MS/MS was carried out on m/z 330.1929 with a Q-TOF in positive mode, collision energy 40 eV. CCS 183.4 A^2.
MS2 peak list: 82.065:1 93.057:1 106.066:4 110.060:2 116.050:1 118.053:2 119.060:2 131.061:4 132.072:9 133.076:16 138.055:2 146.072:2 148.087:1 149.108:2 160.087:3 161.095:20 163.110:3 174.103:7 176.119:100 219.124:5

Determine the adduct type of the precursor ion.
[M+H]+
Identify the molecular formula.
C17H23N5O2
What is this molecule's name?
6-[1-(2-ethyl-4-methyl-1,3-oxazole-5-carbonyl)pyrrolidin-2-yl]-N,N-dimethylpyridazin-3-amine
What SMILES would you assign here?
CN(C)c1ccc(C2CCCN2C(=O)c2oc(CC)nc2C)nn1
